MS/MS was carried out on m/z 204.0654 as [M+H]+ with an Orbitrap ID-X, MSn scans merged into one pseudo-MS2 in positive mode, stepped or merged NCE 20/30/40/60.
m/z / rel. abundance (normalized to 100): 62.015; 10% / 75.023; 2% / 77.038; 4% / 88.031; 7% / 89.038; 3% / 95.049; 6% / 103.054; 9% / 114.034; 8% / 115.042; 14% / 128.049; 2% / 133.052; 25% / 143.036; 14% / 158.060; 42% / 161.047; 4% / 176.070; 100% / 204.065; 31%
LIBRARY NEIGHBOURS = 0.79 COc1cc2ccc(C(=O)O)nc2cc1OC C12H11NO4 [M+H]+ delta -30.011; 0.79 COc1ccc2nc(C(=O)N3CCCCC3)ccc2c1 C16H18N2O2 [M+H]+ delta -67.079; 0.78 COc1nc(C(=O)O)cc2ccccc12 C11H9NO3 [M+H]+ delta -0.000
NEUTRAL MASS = 203.0582
FORMULA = C11H9NO3
SMILES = c12ccc(C(=O)O)nc1ccc(OC)c2
NAME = 6-methoxyquinoline-2-carboxylic Acid
